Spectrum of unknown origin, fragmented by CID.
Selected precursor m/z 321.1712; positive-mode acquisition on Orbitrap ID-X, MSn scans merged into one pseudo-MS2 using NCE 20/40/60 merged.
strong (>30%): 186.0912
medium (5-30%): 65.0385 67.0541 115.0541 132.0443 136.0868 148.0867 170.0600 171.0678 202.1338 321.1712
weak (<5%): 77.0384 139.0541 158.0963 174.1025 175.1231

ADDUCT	[M+H]+
FORMULA	C19H20N4O
SMILES	c1ccc2oc(C3CCCN(c4ncnc5c4CCC5)C3)nc2c1
